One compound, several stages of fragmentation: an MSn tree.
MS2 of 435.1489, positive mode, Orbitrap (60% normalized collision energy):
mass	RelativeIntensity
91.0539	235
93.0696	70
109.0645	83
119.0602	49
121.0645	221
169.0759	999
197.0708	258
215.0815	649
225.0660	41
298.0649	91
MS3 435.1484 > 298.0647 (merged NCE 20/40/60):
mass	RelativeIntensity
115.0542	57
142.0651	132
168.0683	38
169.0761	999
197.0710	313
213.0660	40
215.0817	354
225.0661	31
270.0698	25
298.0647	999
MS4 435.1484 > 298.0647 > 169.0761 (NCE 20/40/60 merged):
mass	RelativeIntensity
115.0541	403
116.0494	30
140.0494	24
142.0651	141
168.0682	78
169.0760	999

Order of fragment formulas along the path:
C23H23N4O3S+ -(C8H11NO)-> C15H12N3O2S+
Which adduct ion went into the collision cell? [M+H]+. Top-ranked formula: C23H22N4O3S. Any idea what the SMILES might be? c1ccccc1-c1c[nH]c2c(=O)n(C)c(SCC(=O)NCc3ccccc3OC)nc12.
